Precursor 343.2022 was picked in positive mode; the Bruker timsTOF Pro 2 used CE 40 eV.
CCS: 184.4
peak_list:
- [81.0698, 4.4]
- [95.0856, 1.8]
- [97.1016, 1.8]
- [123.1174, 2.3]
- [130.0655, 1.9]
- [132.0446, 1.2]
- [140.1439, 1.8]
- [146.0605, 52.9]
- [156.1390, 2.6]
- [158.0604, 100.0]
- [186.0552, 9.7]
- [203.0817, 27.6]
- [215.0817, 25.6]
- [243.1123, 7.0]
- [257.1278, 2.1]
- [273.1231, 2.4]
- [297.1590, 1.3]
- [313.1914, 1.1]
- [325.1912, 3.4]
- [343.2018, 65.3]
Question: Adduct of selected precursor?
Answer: [M+H]+
Question: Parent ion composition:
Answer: C20H27N2O3+
Question: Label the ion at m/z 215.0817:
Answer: C12H11N2O2+
Question: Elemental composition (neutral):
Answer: C20H26N2O3
Question: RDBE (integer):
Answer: 9
Question: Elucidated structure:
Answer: CC(C)(C)C1OCCC1CNC(=O)Cn1ccc(=O)c2ccccc21
